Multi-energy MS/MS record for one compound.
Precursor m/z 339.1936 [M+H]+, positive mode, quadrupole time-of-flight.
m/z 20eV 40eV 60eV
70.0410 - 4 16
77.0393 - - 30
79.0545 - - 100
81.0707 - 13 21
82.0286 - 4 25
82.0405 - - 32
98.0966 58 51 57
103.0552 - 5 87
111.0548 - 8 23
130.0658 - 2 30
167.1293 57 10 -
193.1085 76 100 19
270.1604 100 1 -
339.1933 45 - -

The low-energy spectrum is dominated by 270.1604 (C16H20N3O+), the high-energy spectrum by 79.0545 (C6H7+).
Neutral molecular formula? C18H22N6O. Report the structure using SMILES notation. N#Cc1cccc(CCNC(=O)N2CCCC(Cn3ccnn3)C2)c1.
